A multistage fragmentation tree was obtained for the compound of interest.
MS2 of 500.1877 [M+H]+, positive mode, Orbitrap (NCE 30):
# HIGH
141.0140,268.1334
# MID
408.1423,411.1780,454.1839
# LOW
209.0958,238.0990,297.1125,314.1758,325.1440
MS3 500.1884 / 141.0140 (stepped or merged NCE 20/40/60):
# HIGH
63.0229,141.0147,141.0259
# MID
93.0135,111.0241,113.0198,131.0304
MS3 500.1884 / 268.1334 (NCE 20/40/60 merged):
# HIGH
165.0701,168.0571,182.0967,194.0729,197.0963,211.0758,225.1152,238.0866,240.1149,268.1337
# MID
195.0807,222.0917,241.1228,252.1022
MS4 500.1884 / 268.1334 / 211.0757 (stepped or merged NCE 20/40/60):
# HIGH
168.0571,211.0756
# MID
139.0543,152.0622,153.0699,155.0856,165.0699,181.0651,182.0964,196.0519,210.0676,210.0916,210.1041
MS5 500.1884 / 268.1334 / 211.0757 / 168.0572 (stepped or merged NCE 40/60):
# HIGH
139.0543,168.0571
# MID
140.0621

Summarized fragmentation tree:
C27H28F2NO6+, minus C10H10F2O4 gives C17H18NO2+, minus C3H7N gives C14H11O2+, minus C2H3O gives C12H8O+
FORMULA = C27H27F2NO6
CLASS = Amino acids, peptides, and analogues
SMILES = c1ccc(F)c(C(=O)NC(Cc2ccc(-c3c(OC)cc(COCC)cc3OC)cc2)C(=O)O)c1F
NAME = Firategrast
